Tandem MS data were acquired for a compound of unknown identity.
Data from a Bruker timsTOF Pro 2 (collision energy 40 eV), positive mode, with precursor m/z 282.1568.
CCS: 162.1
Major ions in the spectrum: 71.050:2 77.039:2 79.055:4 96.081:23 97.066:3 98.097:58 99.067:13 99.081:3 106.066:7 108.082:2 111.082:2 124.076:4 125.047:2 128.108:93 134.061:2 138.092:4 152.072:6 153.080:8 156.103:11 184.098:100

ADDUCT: [M+H]+
PRECURSOR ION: C12H20N5O3+
FRAGMENTS: 184.098 C9H14NO3+, 128.108 C7H14NO+, 99.067 C3H7N4+, 98.097 C6H12N+, 96.081 C6H10N+
FORMULA: C12H19N5O3
NAME: 2-(3-methoxy-2-oxoazepan-1-yl)-N-(1-methyl-1H-1,2,4-triazol-5-yl)acetamide
SMILES: COC1CCCCN(CC(=O)Nc2ncnn2C)C1=O
